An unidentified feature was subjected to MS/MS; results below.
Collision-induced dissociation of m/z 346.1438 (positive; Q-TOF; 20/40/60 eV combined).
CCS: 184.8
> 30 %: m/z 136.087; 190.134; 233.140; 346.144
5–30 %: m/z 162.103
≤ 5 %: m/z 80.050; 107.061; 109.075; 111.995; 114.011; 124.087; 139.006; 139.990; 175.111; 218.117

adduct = [M+H]+
formula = C17H20ClN5O
smiles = CCc1cc(N2CCC(NC(=O)c3ncccc3Cl)CC2)ncn1
name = 3-chloro-N-[1-(6-ethylpyrimidin-4-yl)piperidin-4-yl]pyridine-2-carboxamide
